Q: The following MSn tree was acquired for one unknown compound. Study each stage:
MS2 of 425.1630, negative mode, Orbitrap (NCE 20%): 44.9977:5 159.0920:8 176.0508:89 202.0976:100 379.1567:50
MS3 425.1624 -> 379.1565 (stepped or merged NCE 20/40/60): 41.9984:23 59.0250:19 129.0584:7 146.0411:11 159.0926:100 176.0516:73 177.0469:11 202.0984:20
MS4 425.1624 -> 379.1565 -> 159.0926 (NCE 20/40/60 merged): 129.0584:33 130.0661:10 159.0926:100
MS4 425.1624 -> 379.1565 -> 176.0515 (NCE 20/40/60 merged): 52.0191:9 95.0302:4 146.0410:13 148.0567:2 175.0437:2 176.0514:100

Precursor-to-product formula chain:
C22H22FN4O4- -(CH2O2)-> C21H20FN4O2- -(C11H9FN2O2)-> C10H11N2-
C22H22FN4O4- -(CH2O2)-> C21H20FN4O2- -(C11H13N3O)-> C10H7FNO-
Which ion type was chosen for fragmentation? [M+HCOO]-. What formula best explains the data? C21H21FN4O2. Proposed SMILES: O=C(NCCc1c[nH]c2ccccc12)NC1CC(=O)N(c2ccc(F)cc2)C1.
